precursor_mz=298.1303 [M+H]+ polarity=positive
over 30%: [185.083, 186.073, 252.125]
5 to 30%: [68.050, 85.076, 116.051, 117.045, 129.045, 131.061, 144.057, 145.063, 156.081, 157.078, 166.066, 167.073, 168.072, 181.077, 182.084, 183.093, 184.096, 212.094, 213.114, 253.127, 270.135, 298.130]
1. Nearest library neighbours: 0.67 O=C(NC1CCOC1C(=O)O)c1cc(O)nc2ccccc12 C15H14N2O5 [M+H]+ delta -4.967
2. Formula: C15H15N5O2
3. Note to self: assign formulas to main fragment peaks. 270.135 C14H16N5O+; 252.125 C14H14N5+; 185.083 C10H9N4+
4. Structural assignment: Cc1nnc2c3ccccc3c(N3CCCC3C(=O)O)nn12
5. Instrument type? Bruker timsTOF Pro 2
6. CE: 40 eV
7. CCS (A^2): 164.8
